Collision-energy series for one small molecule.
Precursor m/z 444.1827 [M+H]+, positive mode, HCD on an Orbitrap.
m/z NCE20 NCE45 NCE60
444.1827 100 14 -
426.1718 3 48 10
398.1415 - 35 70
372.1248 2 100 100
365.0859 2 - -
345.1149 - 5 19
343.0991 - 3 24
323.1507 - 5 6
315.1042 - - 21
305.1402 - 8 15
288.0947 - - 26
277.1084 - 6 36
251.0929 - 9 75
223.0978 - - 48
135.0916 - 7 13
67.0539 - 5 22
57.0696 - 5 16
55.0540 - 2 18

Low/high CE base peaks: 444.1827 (C25H23FN5O2+) / 372.1248 (C24H14N5+).
State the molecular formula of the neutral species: C25H22FN5O2. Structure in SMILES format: O=C1Cc2cc(-c3c(-c4ccc(F)cc4)nn4c(N5CCC(O)CC5)nccc34)ccc2N1.
